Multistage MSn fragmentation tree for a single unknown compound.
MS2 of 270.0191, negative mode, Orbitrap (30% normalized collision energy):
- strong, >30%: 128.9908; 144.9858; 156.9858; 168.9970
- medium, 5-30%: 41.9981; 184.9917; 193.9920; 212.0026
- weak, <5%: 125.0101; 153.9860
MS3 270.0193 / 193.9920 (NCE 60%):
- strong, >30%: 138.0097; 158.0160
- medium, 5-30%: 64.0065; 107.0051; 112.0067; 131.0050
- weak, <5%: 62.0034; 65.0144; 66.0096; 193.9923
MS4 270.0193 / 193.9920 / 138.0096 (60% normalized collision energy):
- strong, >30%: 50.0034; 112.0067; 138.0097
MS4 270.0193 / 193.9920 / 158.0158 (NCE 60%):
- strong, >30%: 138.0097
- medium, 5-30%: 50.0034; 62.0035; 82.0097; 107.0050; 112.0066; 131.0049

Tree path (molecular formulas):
C9H6ClFN5O2-, minus CH4N2O2 gives C8H2ClFN3-, minus ClH gives C8HFN3-
{"adduct": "[M-H]-", "formula": "C9H7ClFN5O2", "smiles": "Nc1nonc1C(=Nc1ccc(F)c(Cl)c1)NO"}
